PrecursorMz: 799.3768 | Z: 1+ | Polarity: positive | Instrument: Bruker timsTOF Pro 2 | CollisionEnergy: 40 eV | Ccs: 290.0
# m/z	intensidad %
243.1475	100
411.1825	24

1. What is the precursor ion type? [2M+Na]+
2. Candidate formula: C20H28N4O2S
3. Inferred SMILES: CCCc1cnc(NC(=O)N(C)CC2(O)CCN(Cc3ccccc3)C2)s1
4. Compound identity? 1-[(1-benzyl-3-hydroxypyrrolidin-3-yl)methyl]-1-methyl-3-(5-propyl-1,3-thiazol-2-yl)urea
